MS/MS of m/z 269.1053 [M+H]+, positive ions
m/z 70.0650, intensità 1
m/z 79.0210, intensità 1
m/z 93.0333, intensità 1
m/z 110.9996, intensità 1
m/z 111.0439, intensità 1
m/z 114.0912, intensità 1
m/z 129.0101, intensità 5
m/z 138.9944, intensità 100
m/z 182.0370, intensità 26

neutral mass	268.0979
candidate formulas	C13H17ClN2O2 (+0.6 ppm), C8H14F2N4O4 (-1.1 ppm), C6H17ClN8S (-1.9 ppm), C10H18ClFN2O3 (-3.6 ppm), C9H15F3N4S (+4.0 ppm); 11 CHNOPSFCl formulas within 5 ppm
formula	C13H17ClN2O2
fragments	182.0370 C9H9ClNO+, 138.9944 C7H4ClO+
rdbe	6
groups	amide; tertiary amine; benzene ring; morpholine; aryl chloride
name	moclobemide
smiles	O=C(NCCN1CCOCC1)c1ccc(Cl)cc1
instrument	Orbitrap ID-X
collision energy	NCE 60
